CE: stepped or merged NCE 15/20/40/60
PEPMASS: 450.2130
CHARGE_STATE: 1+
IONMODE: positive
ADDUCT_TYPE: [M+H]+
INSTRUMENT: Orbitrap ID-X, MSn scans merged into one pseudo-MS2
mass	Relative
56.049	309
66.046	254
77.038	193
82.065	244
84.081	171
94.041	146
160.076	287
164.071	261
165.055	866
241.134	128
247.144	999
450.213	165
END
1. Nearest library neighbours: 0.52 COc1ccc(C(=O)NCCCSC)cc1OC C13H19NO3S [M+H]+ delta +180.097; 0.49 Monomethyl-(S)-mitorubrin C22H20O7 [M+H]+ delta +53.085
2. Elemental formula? C24H27N5O4
3. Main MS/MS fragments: 247.144 C14H19N2O2+, 165.055 C9H9O3+, 164.071 C9H10NO2+, 160.076 C10H10NO+, 82.065 C5H8N+, 77.038 C6H5+, 66.046 C5H6+, 56.049 C3H6N+
4. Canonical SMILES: C1CN(C(=O)c2cn(-c3ccccc3C)nn2)CCC1NC(=O)c1ccc(OC)c(OC)c1
